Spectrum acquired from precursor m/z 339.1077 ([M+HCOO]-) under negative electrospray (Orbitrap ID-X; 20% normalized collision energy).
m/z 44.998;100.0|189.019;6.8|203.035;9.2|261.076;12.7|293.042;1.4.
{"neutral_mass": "294.1103", "formula": "C15H18O6", "fragments": "261.076 C14H13O5-; 203.035 C11H7O4-; 189.019 C10H5O4-", "class": "Phenylpropanoids and polyketides > Coumarins and derivatives", "name": "Angelitriol", "smiles": "COc1cc2oc(=O)ccc2cc1C(O)C(O)C(C)(C)O", "main_family": "Apiaceae"}
